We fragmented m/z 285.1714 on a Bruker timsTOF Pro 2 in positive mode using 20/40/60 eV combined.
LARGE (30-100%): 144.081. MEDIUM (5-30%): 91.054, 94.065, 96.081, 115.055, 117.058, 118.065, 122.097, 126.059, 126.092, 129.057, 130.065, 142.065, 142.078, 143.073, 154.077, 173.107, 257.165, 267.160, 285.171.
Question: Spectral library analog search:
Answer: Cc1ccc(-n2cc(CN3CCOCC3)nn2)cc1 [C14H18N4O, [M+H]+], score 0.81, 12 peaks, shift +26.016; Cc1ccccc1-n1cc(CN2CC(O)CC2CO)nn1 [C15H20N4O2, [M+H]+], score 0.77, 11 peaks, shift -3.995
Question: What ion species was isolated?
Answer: [M+H]+
Question: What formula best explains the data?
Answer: C16H20N4O
Question: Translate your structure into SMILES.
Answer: Cc1ccccc1-n1cc(CN2CC(O)C3(CC3)C2)nn1
